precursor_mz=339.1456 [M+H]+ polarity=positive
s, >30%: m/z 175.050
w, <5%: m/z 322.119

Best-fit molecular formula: C18H18N4O3. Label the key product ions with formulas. 175.050 C9H7N2O2+. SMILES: COc1ccn2ncc(C(=O)NC(Cc3ccccc3)C(N)=O)c2c1. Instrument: Orbitrap ID-X. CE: NCE 20.
